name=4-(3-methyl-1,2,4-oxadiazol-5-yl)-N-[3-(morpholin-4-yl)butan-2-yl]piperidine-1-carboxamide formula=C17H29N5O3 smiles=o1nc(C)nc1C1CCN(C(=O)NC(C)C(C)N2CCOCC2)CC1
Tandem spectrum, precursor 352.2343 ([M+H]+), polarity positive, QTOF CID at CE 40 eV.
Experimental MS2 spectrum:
mass  Relative intensity  Annotation
185.129  100  C9H17N2O2+
194.093  68  C9H12N3O2+
265.166  41  C13H21N4O2+
142.123  25  C8H16NO+
151.087  19  C8H11N2O+
168.113  13  C8H14N3O+
98.060  11  C5H8NO+
88.076  9  C4H10NO+
83.024  8  C3H3N2O+
112.076  7  C6H10NO+
141.102  5  C7H13N2O+
123.091  5  C7H11N2+
94.066  4  C6H8N+
110.060  4  C6H8NO+
84.081  3  C5H10N+
166.098  3  C8H12N3O+
Collision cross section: 183.8
